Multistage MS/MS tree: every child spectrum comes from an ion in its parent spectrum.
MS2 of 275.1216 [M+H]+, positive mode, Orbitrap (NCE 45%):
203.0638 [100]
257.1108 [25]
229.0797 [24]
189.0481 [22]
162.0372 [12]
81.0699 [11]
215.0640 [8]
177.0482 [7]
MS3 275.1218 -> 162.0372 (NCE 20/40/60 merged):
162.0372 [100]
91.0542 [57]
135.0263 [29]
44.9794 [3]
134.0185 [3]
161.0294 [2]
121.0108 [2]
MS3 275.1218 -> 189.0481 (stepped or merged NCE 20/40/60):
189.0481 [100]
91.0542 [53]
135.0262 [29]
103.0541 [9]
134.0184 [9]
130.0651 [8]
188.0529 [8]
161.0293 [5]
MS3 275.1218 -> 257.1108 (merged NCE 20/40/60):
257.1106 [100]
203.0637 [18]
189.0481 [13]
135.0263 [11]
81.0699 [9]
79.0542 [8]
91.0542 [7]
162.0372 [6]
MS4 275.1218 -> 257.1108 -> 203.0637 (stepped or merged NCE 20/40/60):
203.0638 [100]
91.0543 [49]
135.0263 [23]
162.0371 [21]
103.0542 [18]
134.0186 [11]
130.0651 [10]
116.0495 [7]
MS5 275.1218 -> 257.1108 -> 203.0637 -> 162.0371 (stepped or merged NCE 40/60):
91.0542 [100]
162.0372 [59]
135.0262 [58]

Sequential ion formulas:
C15H19N2OS+ -(C6H11NO)-> C9H8NS+
C15H19N2OS+ -(C5H10O)-> C10H9N2S+
C15H19N2OS+ -(H2O)-> C15H17N2S+ -(C4H6)-> C11H11N2S+ -(C2H3N)-> C9H8NS+
formula: C15H18N2OS
smiles: OC1CCCN(c2ncc(-c3ccccc3)s2)CC1
